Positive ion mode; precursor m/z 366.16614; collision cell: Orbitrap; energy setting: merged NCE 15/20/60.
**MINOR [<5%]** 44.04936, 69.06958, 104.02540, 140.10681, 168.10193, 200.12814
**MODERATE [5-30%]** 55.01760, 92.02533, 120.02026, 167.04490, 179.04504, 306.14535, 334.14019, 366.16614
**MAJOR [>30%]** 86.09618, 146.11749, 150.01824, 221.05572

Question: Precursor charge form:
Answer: [M+H]+
Question: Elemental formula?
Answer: C17H23N3O6
Question: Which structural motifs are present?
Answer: ester, amide, methoxy, nitro, benzene ring
Question: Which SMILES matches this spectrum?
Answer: COC(=O)C(CC(C)C)NC(=O)CCNC(=O)c1ccc([N+](=O)[O-])cc1
